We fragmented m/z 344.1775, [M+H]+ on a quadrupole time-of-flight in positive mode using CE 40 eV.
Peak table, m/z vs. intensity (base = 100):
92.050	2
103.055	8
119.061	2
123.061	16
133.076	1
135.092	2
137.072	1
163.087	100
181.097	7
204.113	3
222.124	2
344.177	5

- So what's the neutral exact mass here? 343.1696
- Formula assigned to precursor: C19H23FN3O2+
- Annotate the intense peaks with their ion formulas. 163.087 C9H11N2O+, 123.061 C8H8F+, 103.055 C8H7+
- Give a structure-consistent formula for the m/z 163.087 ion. C9H11N2O+
- Loss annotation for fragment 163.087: C10H12FNO
- Molecular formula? C19H22FN3O2
- RDBE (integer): 10
- Contained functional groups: amide; aniline nitrogen; benzene ring; pyridine; morpholine; aryl fluoride
- What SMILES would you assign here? Fc1ccc(CCN(C)C(=O)c2cc(N3CCOCC3)ccn2)cc1
- Identify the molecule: N-[2-(4-fluorophenyl)ethyl]-N-methyl-4-(morpholin-4-yl)pyridine-2-carboxamide
